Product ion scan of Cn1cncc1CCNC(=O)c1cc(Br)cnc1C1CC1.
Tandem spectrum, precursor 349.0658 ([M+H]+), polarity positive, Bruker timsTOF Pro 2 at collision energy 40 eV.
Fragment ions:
82.066 : 33 / 95.061 : 39 [C5H7N2+] / 96.069 : 96 [C5H8N2+] / 109.077 : 999 [C6H9N2+] / 117.058 : 152 [C8H7N+] / 145.053 : 99 / 152.082 : 71 [C7H10N3O+] / 195.976 : 197 [C8H7BrN+] / 197.992 : 32 [C8H9BrN+] / 223.971 : 412 [C9H7BrNO+] / 252.998 : 36 [C10H10BrN2O+] / 349.066 : 122 [C15H18BrN4O+]
